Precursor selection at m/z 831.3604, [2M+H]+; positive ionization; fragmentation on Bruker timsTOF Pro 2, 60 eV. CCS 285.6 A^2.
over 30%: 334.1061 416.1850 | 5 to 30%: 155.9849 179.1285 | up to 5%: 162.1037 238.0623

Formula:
C21H26ClN5O2
In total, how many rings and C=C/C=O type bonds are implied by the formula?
11
Detected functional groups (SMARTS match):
amide, pyridine, aryl chloride
Q: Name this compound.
5-chloro-6-(cyclohexyloxy)-N-[(4,5-dicyclopropyl-4H-1,2,4-triazol-3-yl)methyl]pyridine-3-carboxamide
Propose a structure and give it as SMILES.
O=C(NCc1nnc(C2CC2)n1C1CC1)c1cnc(OC2CCCCC2)c(Cl)c1
